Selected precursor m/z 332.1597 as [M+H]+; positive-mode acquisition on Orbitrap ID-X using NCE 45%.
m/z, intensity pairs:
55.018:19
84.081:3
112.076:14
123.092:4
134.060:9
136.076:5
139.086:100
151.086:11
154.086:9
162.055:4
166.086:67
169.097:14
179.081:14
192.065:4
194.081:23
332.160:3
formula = C17H21N3O4
smiles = COc1cc(NC(=O)Cn2cnc(C(C)C)cc2=O)cc(OC)c1
